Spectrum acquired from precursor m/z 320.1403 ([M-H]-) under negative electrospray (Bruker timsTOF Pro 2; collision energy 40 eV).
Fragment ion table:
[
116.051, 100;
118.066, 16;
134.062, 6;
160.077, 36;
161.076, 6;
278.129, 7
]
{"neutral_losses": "C2H2O (ketene) to 278.129", "formula": "C19H19N3O2", "rdbe": "12", "name": "N-[1-(3-acetamidophenyl)ethyl]-1H-indole-2-carboxamide", "smiles": "CC(=O)Nc1cccc(C(C)NC(=O)c2cc3ccccc3[nH]2)c1"}
